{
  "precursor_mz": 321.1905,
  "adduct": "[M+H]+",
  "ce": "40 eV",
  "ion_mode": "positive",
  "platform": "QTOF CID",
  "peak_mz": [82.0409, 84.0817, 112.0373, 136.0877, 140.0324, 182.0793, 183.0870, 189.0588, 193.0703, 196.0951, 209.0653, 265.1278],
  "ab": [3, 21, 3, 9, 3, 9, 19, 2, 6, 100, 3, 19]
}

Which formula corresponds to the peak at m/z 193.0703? C6H8F3N4+. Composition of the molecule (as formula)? C14H23F3N4O. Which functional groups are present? tertiary amine; morpholine; trifluoromethyl. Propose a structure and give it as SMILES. CC1(C)CN(Cc2ncnn2C(C)(C)C)CC(C(F)(F)F)O1.
